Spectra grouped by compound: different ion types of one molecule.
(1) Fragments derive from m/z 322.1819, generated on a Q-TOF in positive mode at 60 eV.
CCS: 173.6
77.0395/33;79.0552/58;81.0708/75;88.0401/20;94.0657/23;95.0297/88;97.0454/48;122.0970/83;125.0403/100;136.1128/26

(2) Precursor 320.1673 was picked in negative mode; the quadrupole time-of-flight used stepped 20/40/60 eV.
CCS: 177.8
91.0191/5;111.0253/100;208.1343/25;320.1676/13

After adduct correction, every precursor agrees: 321.1746 from 322.1819 as [M+H]+, 321.1746 from 320.1673 as [M-H]-.
What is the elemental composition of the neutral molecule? C18H24FNO3. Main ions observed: from the [M+H]+ precursor, 125.0403 C7H6FO+, 97.0454 C6H6F+, 95.0297 C6H4F+, 94.0657 C6H8N+, 81.0708 C6H9+. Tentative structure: O=C(O)C1CC2CCCCC2N1CCCOc1ccc(F)cc1.
